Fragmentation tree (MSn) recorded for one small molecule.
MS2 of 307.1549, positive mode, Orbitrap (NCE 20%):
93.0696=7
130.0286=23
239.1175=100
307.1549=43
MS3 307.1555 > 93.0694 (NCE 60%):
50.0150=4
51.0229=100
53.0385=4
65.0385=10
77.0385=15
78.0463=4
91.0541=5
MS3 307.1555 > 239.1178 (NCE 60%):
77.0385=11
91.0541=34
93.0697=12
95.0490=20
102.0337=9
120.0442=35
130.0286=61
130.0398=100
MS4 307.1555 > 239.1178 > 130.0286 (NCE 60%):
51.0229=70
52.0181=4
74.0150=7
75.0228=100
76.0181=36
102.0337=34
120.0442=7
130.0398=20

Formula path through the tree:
C18H19N4O+ -(C11H10N4O)-> C7H9+
C18H19N4O+ -(C3H4N2)-> C15H15N2O+ -(C7H11N)-> C8H4NO+
Adduct: [M+H]+
Formula: C18H18N4O
Smiles: N#Cc1cccc(C(=O)N2C3CCC2CC(n2cccn2)C3)c1
